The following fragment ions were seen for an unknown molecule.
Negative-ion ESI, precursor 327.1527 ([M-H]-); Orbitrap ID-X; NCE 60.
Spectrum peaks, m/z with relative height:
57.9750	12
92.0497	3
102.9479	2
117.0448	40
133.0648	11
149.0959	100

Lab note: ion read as [M-H]-, so M = 327.1527 + 1.0073 = 328.1600 Da.
Considering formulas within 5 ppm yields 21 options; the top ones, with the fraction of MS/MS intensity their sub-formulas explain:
C16H22F2N2O3 +0.4 ppm, 91%
C11H20N8O4 -2.4 ppm, 91%
C19H24N2OS -2.9 ppm, 99%
Since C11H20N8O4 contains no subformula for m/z 57.9750, and C19H24N2OS yields CNS-, the latter is preferred.
best_formula=C19H24N2OS ppm_error=-2.9 rdbe=9
Fragment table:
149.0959 C10H13O-, loss of C9H10N2S
133.0648 C9H9O-, loss of C10H14N2S
92.0497 C6H6N-, loss of C13H17NOS
57.9750 CNS-, loss of C18H23NO
Explained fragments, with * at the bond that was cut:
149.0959 *Oc1ccc(C(C)(C)C)cc1
92.0497 *Nc1ccccc1
Formula C19H24N2OS - structure CC(C)(C)c1ccc(OCCNC(=S)Nc2ccccc2)cc1.
